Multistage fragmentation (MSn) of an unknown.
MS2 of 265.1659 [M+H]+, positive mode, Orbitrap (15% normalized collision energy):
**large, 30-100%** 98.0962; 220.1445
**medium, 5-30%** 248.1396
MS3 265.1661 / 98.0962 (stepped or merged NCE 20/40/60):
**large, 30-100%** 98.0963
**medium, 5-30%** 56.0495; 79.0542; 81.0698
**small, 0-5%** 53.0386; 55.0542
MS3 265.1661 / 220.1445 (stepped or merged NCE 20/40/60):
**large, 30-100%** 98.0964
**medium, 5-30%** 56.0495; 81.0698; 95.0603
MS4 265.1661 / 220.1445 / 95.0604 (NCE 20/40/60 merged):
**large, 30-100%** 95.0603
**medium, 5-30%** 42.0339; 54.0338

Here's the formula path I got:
C13H21N4O2+, minus C7H9N3O2 gives C6H12N+
C13H21N4O2+, minus CH3NO gives C12H18N3O+, minus C7H11NO gives C5H7N2+
FORMULA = C13H20N4O2
SMILES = Cn1cc(CC(=O)NC2(C(N)=O)CCCCC2)cn1
